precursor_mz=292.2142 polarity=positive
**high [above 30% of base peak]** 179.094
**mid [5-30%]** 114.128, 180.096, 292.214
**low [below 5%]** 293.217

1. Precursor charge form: [M+H]+
2. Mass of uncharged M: 291.2059
3. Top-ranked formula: C15H25N5O
4. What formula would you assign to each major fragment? 179.094 C8H11N4O+, 114.128 C7H16N+
5. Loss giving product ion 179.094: C7H15N
6. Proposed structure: O=C(NCCc1nnc2n1CCC2)N1CCCCCCC1
7. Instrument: Bruker timsTOF Pro 2
8. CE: 20 eV
9. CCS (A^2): 172.2
